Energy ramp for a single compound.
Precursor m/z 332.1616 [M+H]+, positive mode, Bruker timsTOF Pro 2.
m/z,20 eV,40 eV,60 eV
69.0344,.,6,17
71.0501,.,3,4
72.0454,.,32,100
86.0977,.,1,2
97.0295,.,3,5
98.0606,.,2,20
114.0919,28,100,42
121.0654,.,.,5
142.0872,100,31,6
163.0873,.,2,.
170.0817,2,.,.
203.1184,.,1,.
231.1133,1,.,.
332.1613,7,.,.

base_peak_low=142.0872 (C7H12NO2+); base_peak_high=72.0454 (C3H6NO+)
FRAGMENTS: 142.0872 C7H12NO2+, 114.0919 C6H12NO+, 98.0606 C5H8NO+, 72.0454 C3H6NO+, 69.0344 C4H5O+
FORMULA: C17H21N3O4
SMILES: COc1cc(C)cc(-c2noc(C3CCC(C(=O)N(C)C)O3)n2)c1
NAME: rac-(2R,5S)-5-[3-(3-methoxy-5-methylphenyl)-1,2,4-oxadiazol-5-yl]-N,N-dimethyloxolane-2-carboxamide
